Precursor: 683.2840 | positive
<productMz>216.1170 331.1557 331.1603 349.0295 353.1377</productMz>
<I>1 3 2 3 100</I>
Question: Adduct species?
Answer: [2M+Na]+
Question: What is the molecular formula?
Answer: C20H18N4O
Question: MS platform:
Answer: Bruker timsTOF Pro 2
Question: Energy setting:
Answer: 20/40/60 eV combined
Question: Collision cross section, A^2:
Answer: 248.2
